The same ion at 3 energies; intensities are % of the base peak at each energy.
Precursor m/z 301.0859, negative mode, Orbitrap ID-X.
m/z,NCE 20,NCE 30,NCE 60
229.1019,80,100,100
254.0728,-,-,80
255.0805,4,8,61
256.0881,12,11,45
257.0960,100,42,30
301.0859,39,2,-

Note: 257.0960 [C19H13O-] is the top peak at low CE, replaced by 229.1019 [C18H13-] once the energy is high.
{"adduct": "[M-H]-", "fragments": "257.0960 C19H13O-; 256.0881 C19H12O-; 255.0805 C19H11O-; 254.0728 C19H10O-; 229.1019 C18H13-", "formula": "C20H14O3", "smiles": "O=C(O)c1ccccc1C(=O)c1ccc2c3c(cccc13)CC2"}
